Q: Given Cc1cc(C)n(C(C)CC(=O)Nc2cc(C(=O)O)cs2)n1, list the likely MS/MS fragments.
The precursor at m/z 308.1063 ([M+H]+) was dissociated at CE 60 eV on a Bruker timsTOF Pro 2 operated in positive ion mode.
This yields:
67.042 0.08
69.035 0.12
70.995 0.02
80.014 0.03
95.991 0.03
97.077 1.00
98.007 0.05
98.990 0.11
99.014 0.05
100.022 0.11
123.092 0.29
123.986 0.24
126.001 0.12
141.997 0.04
144.012 0.03
153.996 0.02
